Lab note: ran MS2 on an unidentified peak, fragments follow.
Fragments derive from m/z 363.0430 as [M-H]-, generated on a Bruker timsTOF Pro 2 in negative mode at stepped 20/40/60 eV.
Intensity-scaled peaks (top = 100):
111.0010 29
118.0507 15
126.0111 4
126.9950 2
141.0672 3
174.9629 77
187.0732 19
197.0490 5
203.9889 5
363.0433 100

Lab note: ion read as [M-H]-, so M = 363.0430 + 1.0073 = 364.0503 Da.
Accurate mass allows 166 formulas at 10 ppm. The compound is C13H17ClN2O6S (+1.9 ppm, 6 rings plus double bonds).
Taking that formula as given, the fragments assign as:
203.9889 C7H7ClNO2S-, loss of C6H9NO4
187.0732 C7H11N2O4-, loss of C6H5ClO2S
174.9629 C6H4ClO2S-, loss of C7H12N2O4
118.0507 C4H8NO3-, loss of C9H8ClNO3S
111.0010 C6H4Cl-, loss of C7H12N2O6S
Explained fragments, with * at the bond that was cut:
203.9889 *N(C)S(=O)(=O)c1ccc(Cl)cc1
187.0732 *N(C)CC(=O)NCC(C)(O)C(=O)O
174.9629 *S(=O)(=O)c1ccc(Cl)cc1
118.0507 *NCC(C)(O)C(=O)O
Top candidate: 2-hydroxy-2-methyl-3-[2-(N-methyl-4-chlorobenzenesulfonamido)acetamido]propanoic acid, C13H17ClN2O6S, SMILES CN(CC(=O)NCC(C)(O)C(=O)O)S(=O)(=O)c1ccc(Cl)cc1
